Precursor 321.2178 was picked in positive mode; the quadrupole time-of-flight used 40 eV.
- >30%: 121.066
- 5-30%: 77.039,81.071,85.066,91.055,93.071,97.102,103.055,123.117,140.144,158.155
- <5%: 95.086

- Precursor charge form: [M+H]+
- Exact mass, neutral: 320.2100
- Predicted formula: C18H28N2O3
- Can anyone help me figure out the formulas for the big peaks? 158.155 C9H20NO+; 123.117 C9H15+; 121.066 C8H9O+; 103.055 C8H7+; 81.071 C6H9+
- Neutral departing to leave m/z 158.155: C9H9NO2
- Notable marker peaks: 91.055 = benzyl/tropylium; 77.039 = phenyl
- Substructures: phenol, urea, benzene ring
- Identify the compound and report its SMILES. CC(NC(=O)NCC1CCOC1C(C)(C)C)c1cccc(O)c1
- Compound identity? 3-{[(2S,3R)-2-tert-butyloxolan-3-yl]methyl}-1-[(1S)-1-(3-hydroxyphenyl)ethyl]urea
